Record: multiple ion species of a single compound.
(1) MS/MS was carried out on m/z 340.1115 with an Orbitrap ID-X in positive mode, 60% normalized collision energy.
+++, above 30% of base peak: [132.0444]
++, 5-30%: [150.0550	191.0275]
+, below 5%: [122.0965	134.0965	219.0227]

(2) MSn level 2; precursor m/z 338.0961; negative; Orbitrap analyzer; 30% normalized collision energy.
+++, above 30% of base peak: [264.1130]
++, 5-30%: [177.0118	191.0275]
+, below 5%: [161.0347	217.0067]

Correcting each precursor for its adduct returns 339.1042 from 340.1115 as [M+H]+, 339.1034 from 338.0961 as [M-H]-.
What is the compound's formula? C18H17N3O2S. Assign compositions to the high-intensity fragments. from the [M-H]- precursor, 217.0067 C10H5N2O2S-, 191.0275 C9H7N2OS-, 177.0118 C8H5N2OS-. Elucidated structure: Cc1cccc(C)c1NC(=O)CSc1nc(=O)c2ccccc2[nH]1.
